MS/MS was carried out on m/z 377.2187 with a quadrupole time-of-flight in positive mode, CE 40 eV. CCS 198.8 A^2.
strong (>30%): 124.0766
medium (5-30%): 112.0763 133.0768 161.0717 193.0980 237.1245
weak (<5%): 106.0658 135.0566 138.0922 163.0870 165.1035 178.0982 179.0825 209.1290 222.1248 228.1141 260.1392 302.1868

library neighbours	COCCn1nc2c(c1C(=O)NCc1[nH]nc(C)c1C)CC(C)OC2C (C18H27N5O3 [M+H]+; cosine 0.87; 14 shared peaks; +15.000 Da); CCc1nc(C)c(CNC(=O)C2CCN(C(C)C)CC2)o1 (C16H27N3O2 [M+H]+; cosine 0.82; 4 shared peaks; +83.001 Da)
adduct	[M+H]+
candidate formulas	C19H28N4O4 (+1.0 ppm), C18H33ClN2O4 (-3.9 ppm), C20H29FN4S (+4.6 ppm), C11H29FN6O7 (+8.6 ppm); 43 CHNOPSFCl formulas within 10 ppm
formula	C19H28N4O4
precursor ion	C19H29N4O4+
fragments	237.1245 C12H17N2O3+, 193.0980 C10H13N2O2+, 161.0717 C9H9N2O+, 133.0768 C8H9N2+, 124.0766 C7H10NO+
groups	amide, methoxy, pyrazole
smiles	CCc1nc(C)c(CNC(=O)c2c3c(nn2CCOC)C(C)OC(C)C3)o1
